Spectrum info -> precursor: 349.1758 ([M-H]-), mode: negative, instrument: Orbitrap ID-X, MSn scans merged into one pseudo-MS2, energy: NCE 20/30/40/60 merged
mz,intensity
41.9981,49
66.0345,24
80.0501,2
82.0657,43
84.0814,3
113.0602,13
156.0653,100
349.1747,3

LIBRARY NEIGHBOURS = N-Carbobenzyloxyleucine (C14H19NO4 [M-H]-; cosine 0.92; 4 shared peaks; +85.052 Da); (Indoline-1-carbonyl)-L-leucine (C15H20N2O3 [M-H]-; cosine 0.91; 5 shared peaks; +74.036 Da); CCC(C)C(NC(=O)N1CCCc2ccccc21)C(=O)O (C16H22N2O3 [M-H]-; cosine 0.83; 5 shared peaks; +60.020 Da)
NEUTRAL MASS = 350.1842
FORMULA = C18H26N2O5
FRAGMENTS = 156.0653 C7H10NO3-; 82.0657 C5H8N-; 41.9981 CNO-
DIAGNOSTIC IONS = 41.9981 = cyanate
SMILES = COc1cc2c(cc1OC)CN(C(=O)NC(CC(C)C)C(=O)O)CC2
